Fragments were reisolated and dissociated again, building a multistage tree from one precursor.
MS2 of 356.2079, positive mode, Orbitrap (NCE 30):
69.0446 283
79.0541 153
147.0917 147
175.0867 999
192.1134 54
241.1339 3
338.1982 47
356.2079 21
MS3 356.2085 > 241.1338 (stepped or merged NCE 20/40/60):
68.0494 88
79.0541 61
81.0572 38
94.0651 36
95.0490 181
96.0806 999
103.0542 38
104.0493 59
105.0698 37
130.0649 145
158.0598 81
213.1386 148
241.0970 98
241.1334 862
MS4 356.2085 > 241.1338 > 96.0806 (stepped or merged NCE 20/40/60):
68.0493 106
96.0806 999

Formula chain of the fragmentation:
C19H26N5O2+ -(C4H9N3O)-> C15H17N2O+ -(C9H7NO)-> C6H10N+
1. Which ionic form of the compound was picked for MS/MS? [M+H]+
2. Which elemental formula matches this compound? C19H25N5O2
3. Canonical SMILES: Cc1nc(C2CC2)nc(C)c1C(=O)NC1CC(Cn2cccn2)CC1O
